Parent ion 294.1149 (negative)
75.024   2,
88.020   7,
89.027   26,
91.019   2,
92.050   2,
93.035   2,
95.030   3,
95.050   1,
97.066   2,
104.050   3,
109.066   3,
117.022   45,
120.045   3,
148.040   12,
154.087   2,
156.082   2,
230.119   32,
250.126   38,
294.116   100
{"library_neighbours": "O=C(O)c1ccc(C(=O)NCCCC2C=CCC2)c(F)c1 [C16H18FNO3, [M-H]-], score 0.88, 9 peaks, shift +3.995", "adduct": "[M-H]-", "candidate_formulas": "C15H18FNO4 (+0.6 ppm), C18H17NO3 (+4.5 ppm), C15H21NO3S (-6.9 ppm), C13H18ClN5O (+7.4 ppm), C13H26ClNS2 (+9.0 ppm); 27 CHNOPSFCl formulas within 10 ppm", "formula": "C15H18FNO4", "precursor_ion": "C15H17FNO4-", "fragments": "250.126 C14H17FNO2-; 148.040 C8H6NO2-; 109.066 C7H9O-; 95.030 C6H4F-; 89.027 C6H3N-", "smiles": "O=C(O)c1ccc(C(=O)NCC2CCCCC2O)c(F)c1", "name": "3-fluoro-4-{[(2-hydroxycyclohexyl)methyl]carbamoyl}benzoic acid", "instrument": "Bruker timsTOF Pro 2", "collision_energy": "stepped 20/40/60 eV", "ccs": "178.1"}
